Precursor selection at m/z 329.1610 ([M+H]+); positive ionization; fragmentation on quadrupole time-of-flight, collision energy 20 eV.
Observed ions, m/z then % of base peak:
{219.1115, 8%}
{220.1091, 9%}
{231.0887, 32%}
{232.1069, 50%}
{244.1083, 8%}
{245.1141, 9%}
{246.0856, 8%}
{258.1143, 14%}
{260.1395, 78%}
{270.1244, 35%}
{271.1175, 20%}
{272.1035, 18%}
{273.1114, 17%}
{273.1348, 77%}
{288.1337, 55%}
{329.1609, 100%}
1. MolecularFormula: C17H20N4O3
2. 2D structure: CCc1onc(C)c1NC(=O)c1cc(C(C)C)nc2onc(C)c12
